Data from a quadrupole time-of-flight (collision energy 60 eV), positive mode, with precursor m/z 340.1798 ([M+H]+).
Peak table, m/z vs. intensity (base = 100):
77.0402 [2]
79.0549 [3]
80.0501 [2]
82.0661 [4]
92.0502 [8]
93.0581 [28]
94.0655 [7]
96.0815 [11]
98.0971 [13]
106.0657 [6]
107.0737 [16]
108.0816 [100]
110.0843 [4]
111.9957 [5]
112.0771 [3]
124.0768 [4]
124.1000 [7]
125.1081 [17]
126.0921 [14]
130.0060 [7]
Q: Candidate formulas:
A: C15H22F5N3 (-2.6 ppm), C14H29NO6S (+2.8 ppm), C17H26ClN3O2 (+3.4 ppm), C12H27Cl2N7 (+6.0 ppm), C14H26FNO7 (+9.4 ppm); 32 CHNOPSFCl formulas within 10 ppm
Q: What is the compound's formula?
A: C17H26ClN3O2
Q: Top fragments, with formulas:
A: 126.0921 C7H12NO+; 125.1081 C7H13N2+; 108.0816 C7H10N+; 107.0737 C7H9N+; 93.0581 C6H7N+
Q: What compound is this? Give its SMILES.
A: CCC(C)(COc1ncccc1Cl)NC(=O)C1CCN(C)CC1
